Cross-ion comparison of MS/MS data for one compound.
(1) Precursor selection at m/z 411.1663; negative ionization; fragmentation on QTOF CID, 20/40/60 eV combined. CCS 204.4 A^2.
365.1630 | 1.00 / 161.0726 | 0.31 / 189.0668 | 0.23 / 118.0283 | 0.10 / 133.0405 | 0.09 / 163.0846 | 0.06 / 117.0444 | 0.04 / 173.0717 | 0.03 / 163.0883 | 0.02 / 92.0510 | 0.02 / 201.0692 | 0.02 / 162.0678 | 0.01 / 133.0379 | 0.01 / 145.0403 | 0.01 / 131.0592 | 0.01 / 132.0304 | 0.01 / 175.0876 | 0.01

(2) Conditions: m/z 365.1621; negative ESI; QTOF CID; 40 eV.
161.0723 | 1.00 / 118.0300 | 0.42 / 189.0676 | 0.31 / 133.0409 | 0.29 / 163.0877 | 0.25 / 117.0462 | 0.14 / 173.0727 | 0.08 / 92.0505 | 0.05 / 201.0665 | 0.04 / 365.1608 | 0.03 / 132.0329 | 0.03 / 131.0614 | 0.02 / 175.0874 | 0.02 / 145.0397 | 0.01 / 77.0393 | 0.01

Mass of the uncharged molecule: 366.1681 from 411.1663 as [M+HCOO]-, 366.1694 from 365.1621 as [M-H]-.
- State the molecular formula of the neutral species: C20H22N4O3
- Label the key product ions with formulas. from the [M+HCOO]- precursor, 365.1630 C20H21N4O3-; 189.0668 C10H9N2O2-; 161.0726 C9H9N2O-; 133.0405 C7H5N2O-; 118.0283 C7H4NO-
- 2D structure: CCNC(=O)c1cccc(NC(=O)Cn2c(=O)n(CC)c3ccccc32)c1
